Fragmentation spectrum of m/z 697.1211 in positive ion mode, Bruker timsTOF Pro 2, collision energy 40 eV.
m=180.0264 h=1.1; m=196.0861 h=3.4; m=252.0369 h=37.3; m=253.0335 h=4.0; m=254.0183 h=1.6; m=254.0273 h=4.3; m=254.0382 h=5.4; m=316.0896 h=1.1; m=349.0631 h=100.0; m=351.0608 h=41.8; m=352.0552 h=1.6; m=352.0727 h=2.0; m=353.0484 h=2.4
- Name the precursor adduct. [2M+H]+
- What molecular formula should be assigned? C14H13ClN6OS
